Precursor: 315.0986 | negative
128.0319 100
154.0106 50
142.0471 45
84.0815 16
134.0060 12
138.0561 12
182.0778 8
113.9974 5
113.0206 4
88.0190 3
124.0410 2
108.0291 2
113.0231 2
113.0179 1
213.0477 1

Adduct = [M-H]-
Formula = C14H18F2N2O2S
Rdbe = 6
Smiles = CCC(CSC)N(C)C(=O)C(=O)Nc1cc(F)cc(F)c1
Instrument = Bruker timsTOF Pro 2
Collision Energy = 40 eV
Ccs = 169.1
